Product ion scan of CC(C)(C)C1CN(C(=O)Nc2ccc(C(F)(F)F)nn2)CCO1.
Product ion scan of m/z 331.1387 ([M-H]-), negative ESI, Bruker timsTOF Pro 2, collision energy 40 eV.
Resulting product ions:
+++ (>30%): m/z 162.0286 / 188.0079
++ (5-30%): m/z 94.0095 / 114.0158 / 132.0062 / 160.0016
+ (<5%): m/z 108.9900 / 112.0002 / 331.1383
Collision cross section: 179.9
